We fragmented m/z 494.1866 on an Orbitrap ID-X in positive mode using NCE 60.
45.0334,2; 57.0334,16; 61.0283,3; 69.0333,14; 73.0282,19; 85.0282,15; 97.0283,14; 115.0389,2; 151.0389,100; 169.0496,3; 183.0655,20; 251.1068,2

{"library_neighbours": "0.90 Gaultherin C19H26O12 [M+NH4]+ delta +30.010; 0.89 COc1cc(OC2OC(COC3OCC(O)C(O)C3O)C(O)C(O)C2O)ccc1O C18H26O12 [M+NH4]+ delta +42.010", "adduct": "[M+NH4]+", "candidate_formulas": "C12H29ClF3N6O6P (+0.2 ppm), C20H28O13 (-0.5 ppm), C28H20F4N2O (+3.4 ppm), C20H32Cl2F2O6 (-3.4 ppm), C15H30FN4O8PS (+4.6 ppm); 174 CHNOPSFCl formulas within 5 ppm", "formula": "C20H28O13", "fragments": "183.0655 C9H11O4+, 151.0389 C8H7O3+, 73.0282 C3H5O2+", "class": "Organooxygen compounds / Carbohydrates and carbohydrate conjugates", "groups": "ester, alcohol, methoxy, glycoside, benzene ring", "smiles": "COC(=O)c1ccc(OC)cc1OC1OC(COC2OCC(O)C(O)C2O)C(O)C(O)C1O", "name": "Primeverin"}
